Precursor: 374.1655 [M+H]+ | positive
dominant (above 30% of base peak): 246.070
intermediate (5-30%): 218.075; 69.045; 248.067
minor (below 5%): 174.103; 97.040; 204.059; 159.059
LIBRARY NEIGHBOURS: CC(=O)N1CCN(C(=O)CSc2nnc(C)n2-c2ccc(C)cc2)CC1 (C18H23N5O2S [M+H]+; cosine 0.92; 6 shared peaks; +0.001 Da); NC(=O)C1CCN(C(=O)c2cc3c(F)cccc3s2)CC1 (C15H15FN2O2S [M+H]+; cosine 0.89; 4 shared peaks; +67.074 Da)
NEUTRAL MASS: 373.1572
FORMULA: C18H23N5O2S
RDBE: 10
SMILES: CC(=O)N1CCN(C(=O)CSc2nnc(C)n2-c2ccccc2C)CC1
INSTRUMENT: Bruker timsTOF Pro 2
COLLISION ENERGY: 40 eV
CCS: 180.8
